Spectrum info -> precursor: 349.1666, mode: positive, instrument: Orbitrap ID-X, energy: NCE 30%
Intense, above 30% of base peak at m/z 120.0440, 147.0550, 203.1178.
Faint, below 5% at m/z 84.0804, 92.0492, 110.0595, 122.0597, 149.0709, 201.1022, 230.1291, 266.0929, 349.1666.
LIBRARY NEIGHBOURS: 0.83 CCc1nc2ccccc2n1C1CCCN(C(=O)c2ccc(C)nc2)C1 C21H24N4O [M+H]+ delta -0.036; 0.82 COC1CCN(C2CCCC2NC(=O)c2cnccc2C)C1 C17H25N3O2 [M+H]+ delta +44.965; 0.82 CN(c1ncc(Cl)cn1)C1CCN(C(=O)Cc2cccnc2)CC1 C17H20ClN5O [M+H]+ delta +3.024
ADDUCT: [M+H]+
CANDIDATE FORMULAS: C20H20N4O2 (+2.0 ppm), C12H21F5N4O2 (+2.5 ppm), C15H21ClN8 (+4.5 ppm); 31 CHNOPSFCl formulas within 5 ppm
FORMULA: C20H20N4O2
PRECURSOR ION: C20H21N4O2+
RDBE: 13
SMILES: N1(C(=O)c2cnccc2C)CCC(n2cnc3ccccc3c2=O)CC1
